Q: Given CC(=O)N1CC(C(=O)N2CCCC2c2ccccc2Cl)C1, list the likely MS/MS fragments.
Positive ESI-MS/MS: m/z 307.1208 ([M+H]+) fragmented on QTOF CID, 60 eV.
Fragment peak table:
{"Mz": [89.0399,99.0007,102.0470,103.0546,115.0551,125.0160,127.0552,128.0629,129.0707,130.0785,137.0161,150.0242,165.0474], "y": [5,3,2,3,55,93,20,51,100,95,5,3,14], "assignment": ["C7H5+","","C8H6+","C8H7+","C9H7+","C7H6Cl+","C10H7+","C10H8+","C10H9+","C10H10+","C8H6Cl+","C9H7Cl+","C10H10Cl+"]}
